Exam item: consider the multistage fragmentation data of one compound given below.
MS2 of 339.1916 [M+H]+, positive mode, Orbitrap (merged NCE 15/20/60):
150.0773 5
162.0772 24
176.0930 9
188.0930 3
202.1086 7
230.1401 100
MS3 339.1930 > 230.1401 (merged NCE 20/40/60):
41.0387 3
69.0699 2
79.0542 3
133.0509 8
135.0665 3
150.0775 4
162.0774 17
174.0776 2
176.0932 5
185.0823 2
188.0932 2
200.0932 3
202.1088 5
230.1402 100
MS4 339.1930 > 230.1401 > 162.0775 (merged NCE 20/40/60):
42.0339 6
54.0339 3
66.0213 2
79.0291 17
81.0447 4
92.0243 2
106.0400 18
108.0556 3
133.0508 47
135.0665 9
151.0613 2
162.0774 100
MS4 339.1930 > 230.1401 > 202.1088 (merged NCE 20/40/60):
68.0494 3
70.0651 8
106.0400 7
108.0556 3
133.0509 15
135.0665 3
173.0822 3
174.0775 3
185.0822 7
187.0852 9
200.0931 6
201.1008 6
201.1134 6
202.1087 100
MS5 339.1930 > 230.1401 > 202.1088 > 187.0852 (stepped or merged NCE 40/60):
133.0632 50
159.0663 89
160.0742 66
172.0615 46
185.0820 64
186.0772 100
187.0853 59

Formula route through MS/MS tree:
C18H23N6O+ -(C6H7NO)-> C12H16N5+ -(C5H8)-> C7H8N5+
C18H23N6O+ -(C6H7NO)-> C12H16N5+ -(C2H4)-> C10H12N5+ -(CH3)-> C9H9N5+
1. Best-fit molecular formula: C18H22N6O
2. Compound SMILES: Cc1cnccc1OCC1CCN(c2ncnc3c2ncn3C)CC1
3. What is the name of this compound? 9-methyl-6-(4-{[(3-methylpyridin-4-yl)oxy]methyl}piperidin-1-yl)-9H-purine
